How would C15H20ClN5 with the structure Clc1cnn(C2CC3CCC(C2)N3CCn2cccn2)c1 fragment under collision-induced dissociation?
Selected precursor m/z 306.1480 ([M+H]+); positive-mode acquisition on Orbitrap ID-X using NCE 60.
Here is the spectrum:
> 30 %: 93.069; 136.112
5–30 %: 56.049; 67.054; 91.054; 94.065; 238.111
≤ 5 %: 44.049; 68.049; 70.065; 79.054; 80.049; 82.065; 95.049; 95.060; 95.072; 108.080; 109.101; 119.085
